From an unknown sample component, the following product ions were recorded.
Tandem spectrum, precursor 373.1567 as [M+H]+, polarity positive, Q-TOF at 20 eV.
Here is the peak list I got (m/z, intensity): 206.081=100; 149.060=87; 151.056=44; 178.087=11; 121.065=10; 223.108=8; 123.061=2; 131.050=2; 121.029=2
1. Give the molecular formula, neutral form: C20H21FN2O4
2. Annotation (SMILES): CCOc1ccccc1C(=O)NCC(=O)NC1CCOc2c(F)cccc21
3. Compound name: 2-[(2-ethoxyphenyl)formamido]-N-[(4S)-8-fluoro-3,4-dihydro-2H-1-benzopyran-4-yl]acetamide
